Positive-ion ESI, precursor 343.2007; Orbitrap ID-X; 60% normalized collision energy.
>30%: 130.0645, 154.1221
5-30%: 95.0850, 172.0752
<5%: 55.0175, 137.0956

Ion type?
[M+H]+
Give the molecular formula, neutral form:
C20H26N2O3
Structural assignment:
O=C(O)CC1(CNC(=O)CCc2c[nH]c3ccccc23)CCCCC1
